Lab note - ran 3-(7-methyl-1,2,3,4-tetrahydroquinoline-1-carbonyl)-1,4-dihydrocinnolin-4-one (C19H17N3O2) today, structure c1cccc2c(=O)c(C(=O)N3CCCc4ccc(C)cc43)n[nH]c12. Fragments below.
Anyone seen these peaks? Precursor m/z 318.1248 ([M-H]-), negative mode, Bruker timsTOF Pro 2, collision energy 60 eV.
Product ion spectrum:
#1 m/z 88.033, y 0.089
#2 m/z 115.030, y 1.000
#3 m/z 116.038, y 0.738
#4 m/z 117.034, y 0.021
#5 m/z 142.066, y 0.543
#6 m/z 144.082, y 0.224
#7 m/z 145.040, y 0.392
#8 m/z 146.097, y 0.054
#9 m/z 170.036, y 0.070
#10 m/z 171.057, y 0.086
#11 m/z 173.036, y 0.042
CCS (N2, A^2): 174.0
